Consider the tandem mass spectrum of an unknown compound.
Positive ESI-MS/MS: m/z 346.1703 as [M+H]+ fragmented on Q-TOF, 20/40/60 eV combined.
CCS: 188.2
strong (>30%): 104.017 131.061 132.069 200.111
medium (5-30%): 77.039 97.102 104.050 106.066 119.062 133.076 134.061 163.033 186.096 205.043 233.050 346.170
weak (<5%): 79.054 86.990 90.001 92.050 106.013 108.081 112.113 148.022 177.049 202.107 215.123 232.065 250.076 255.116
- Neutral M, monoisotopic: 345.1623
- Precursor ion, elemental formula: C17H24N5OS+
- Top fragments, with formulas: 233.050 C10H9N4OS+, 200.111 C10H18NOS+, 106.066 C7H8N+, 104.017 C3H6NOS+, 97.102 C7H13+
- Fragment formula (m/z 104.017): C3H6NOS+
- How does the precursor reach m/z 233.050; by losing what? C7H15N
- Structurally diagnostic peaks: 77.039 = phenyl
- Formula: C17H23N5OS
- From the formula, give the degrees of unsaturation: 9
- Anyone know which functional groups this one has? amide, thioether, benzene ring
- Give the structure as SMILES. CC1CCCCC1NC(=O)CSCc1nnnn1-c1ccccc1
